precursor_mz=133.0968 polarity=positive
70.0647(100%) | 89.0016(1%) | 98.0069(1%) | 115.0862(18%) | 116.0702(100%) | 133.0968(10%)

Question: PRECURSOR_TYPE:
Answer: [M+H]+
Question: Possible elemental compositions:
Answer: C5H12N2O2 (-2.7 ppm)
Question: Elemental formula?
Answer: C5H12N2O2
Question: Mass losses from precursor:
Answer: H3N (ammonia) to 116.0702; H2O (water) to 115.0862
Question: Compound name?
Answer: L-ornithine
Question: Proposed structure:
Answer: NCCCC(N)C(=O)O
Question: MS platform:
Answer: Orbitrap ID-X
Question: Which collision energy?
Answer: NCE 15
